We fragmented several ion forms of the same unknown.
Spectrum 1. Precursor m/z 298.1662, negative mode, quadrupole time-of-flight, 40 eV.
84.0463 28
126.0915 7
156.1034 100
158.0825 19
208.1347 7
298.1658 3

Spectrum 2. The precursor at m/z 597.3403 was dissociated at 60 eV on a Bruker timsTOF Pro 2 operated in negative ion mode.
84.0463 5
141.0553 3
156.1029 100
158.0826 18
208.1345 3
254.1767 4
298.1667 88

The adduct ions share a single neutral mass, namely 299.1735 from 298.1662 as [M-H]-, 299.1738 from 597.3403 as [2M-H]-.
formula: C15H25NO5
fragments: from the [M-H]- precursor, 208.1347 C12H18NO2-; 158.0825 C7H12NO3-; 156.1034 C8H14NO2-; 126.0915 C7H12NO-; 84.0463 C4H6NO-
smiles: CC(C)C1OCCC1C(=O)NC1(CC(=O)O)CCOCC1
name: 2-{4-[2-(propan-2-yl)oxolane-3-amido]oxan-4-yl}acetic acid
